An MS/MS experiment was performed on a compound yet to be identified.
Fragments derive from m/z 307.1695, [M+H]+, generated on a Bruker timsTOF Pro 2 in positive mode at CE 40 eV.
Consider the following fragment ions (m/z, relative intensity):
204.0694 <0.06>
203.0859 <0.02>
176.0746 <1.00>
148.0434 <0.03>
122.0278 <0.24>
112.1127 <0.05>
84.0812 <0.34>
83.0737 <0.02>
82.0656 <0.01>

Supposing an [M+H]+ ion, M works out to 307.1695 - 1.0073 = 306.1622 Da.
Formula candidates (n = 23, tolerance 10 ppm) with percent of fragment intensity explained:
C14H22N6S -1.4 ppm, 24%
C11H20F2N6O2 +2.1 ppm, 40%
C13H26N2O4S +2.9 ppm, 97%
C14H19FN6O +5.8 ppm, 27%
C17H18N6 +9.6 ppm, 27%
In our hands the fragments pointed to C13H26N2O4S: +2.9 ppm, RDBE 2.
With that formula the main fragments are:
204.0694 C8H14NO3S+, loss of C5H13NO
176.0746 C7H14NO2S+, loss of C6H13NO2
122.0278 C3H8NO2S+, loss of C10H19NO2
112.1127 C7H14N+, loss of C6H13NO4S
84.0812 C5H10N+, loss of C8H17NO4S; tetrahydropyridinium (piperidine type)
Hence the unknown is CCS(=O)(=O)N1CCCC(C(=O)NC(C)(C)CCO)C1, corresponding to C13H26N2O4S.
